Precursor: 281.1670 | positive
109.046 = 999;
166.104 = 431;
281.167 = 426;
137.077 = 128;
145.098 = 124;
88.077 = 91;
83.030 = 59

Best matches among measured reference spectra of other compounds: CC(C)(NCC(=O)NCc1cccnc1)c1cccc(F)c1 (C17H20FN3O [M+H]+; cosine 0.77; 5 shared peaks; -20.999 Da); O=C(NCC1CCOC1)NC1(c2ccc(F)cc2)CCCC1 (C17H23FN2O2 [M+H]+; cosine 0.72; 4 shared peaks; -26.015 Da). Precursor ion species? [M+H]+. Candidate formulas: C12H22F2N2O3 (-0.4 ppm), C14H26ClFO2 (-2.9 ppm), C15H21FN2O2 (+3.6 ppm), C10H22ClFN6 (+6.7 ppm), C12H25FN2O2S (-8.4 ppm); 13 CHNOPSFCl formulas within 10 ppm. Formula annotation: C15H21FN2O2. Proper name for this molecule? 2-{[1-(2-fluorophenyl)propan-2-yl]amino}-1-(morpholin-4-yl)ethan-1-one. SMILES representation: CC(Cc1ccccc1F)NCC(=O)N1CCOCC1. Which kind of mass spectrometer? Bruker timsTOF Pro 2. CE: stepped 20/40/60 eV.
